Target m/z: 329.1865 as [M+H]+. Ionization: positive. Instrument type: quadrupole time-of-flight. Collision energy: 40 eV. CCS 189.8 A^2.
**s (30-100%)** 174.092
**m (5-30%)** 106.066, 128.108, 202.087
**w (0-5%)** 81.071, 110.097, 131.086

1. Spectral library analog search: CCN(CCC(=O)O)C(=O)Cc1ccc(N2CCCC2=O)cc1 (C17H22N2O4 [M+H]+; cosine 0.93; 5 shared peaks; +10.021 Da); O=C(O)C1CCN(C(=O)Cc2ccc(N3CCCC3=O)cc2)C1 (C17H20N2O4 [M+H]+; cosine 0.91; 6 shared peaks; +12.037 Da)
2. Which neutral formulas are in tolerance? C19H24N2O3 (+1.6 ppm), C16H31ClF2S (-3.3 ppm), C19H27ClF2 (+7.0 ppm), C15H30ClFO4 (-7.4 ppm), C16H28N2O3S (-8.7 ppm); 37 CHNOPSFCl formulas within 10 ppm
3. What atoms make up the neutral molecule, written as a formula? C19H24N2O3
4. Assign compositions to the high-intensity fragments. 202.087 C12H12NO2+; 174.092 C11H12NO+; 131.086 C10H11+; 128.108 C7H14NO+; 106.066 C7H8N+
5. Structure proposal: c1(CC(=O)N2CC3(CCOCC3)C2)ccc(N2CCCC2=O)cc1
